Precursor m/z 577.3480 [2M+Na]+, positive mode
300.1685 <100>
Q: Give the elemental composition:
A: C15H23N3O2
Q: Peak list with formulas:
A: 300.1685 C15H23N3NaO2+
Q: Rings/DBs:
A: 6
Q: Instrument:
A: Bruker timsTOF Pro 2
Q: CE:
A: 20 eV
Q: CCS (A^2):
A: 250.9
